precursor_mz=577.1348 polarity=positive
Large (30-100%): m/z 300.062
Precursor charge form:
[2M+Na]+
What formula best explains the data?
C12H11F4NO2
Assign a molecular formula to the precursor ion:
C24H22F8N2NaO4+
IHD?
6
Instrument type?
Bruker timsTOF Pro 2
Energy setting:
20/40 eV combined
Collision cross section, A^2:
228.0
